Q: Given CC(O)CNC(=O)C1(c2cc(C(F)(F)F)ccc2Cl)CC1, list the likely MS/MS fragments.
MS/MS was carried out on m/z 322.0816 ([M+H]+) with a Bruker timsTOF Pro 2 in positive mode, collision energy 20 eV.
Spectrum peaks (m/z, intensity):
- High: 322.082 [C14H16ClF3NO2+] 304.072 [C14H14ClF3NO+] 247.014 [C11H7ClF3O+] 219.019 [C10H7ClF3+]
